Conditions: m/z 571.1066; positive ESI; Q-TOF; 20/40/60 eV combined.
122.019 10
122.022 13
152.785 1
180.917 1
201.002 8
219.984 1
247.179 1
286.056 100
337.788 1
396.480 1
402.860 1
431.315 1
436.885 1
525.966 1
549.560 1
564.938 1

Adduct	[2M+H]+
Formula	C12H15NO3S2
Smiles	C=CCNC(=O)CSc1ccc(S(C)(=O)=O)cc1
